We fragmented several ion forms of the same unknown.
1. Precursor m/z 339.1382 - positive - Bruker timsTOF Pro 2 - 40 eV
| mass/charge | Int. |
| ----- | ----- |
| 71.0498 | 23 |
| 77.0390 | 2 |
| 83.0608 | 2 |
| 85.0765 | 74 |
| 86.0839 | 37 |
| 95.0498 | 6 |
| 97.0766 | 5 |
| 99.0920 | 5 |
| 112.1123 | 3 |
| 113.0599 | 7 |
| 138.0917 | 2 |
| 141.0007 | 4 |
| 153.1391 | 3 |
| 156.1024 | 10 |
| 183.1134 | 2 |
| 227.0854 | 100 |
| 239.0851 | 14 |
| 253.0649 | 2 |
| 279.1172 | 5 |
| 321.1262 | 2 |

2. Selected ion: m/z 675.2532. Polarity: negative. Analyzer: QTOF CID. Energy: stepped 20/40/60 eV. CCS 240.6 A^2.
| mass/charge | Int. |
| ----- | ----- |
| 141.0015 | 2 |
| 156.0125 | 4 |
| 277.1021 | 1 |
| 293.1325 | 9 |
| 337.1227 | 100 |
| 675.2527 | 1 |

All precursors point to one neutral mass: 338.1309 from 339.1382 as [M+H]+, 338.1302 from 675.2532 as [2M-H]-.
FORMULA	C16H22N2O4S
FRAGMENTS	from the [M+H]+ precursor, 239.0851 C11H15N2O2S+, 227.0854 C10H15N2O2S+, 86.0839 C4H10N2+, 85.0765 C4H9N2+, 71.0498 C4H7O+
SMILES	C1CN(S(=O)(=O)c2ccccc2)CCN1CC1(CC(=O)O)CC1
